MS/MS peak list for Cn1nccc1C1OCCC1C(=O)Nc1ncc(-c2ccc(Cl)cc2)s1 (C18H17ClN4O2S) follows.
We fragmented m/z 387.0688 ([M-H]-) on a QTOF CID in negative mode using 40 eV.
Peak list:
Abundant (30-100%): 180.976, 181.983, 207.987, 208.994 [C9H6ClN2S-], 219.088, 387.068 [C18H16ClN4O2S-]
Less abundant (5-30%): 175.007, 189.078
Low abundance (0-5%): 149.035 [C7H5N2O2-], 357.058 [C17H14ClN4OS-]
CCS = 207.2
